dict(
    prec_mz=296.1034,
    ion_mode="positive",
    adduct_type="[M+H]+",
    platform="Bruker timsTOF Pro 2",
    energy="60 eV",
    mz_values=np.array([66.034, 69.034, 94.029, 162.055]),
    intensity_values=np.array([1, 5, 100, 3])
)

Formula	C16H13N3O3
Smiles	Cc1ccn(Cc2nc(-c3ccco3)oc2C)c(=O)c1C#N
